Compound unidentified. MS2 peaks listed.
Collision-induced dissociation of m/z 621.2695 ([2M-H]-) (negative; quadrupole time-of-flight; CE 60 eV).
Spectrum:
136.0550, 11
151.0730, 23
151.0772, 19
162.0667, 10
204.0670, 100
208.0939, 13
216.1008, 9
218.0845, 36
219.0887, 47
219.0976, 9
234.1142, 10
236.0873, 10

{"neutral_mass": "311.1369", "formula": "C15H21NO6", "smiles": "COCCN(CC(=O)O)C(=O)c1cc(OC)c(C)c(OC)c1"}
